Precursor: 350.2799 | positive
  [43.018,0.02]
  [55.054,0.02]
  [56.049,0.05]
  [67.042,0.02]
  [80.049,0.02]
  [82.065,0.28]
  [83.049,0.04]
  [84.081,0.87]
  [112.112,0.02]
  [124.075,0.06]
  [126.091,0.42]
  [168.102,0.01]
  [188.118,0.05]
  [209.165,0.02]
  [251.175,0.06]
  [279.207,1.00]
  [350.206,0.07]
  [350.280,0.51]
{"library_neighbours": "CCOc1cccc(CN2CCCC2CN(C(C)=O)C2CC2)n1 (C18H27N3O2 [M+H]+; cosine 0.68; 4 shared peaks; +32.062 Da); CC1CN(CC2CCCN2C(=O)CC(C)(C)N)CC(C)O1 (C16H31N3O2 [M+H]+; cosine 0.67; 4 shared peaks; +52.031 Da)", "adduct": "[M+H]+", "formula": "C20H35N3O2", "name": "2-(1-ACETYLPIPERIDIN-4-YL)-1-{2-[2-(PYRROLIDIN-1-YL)ETHYL]PIPERIDIN-1-YL}ETHAN-1-ONE", "smiles": "CC(=O)N1CCC(CC(=O)N2CCCCC2CCN2CCCC2)CC1", "instrument": "Orbitrap ID-X, MSn scans merged into one pseudo-MS2", "collision_energy": "NCE 20/40/45/60 merged"}
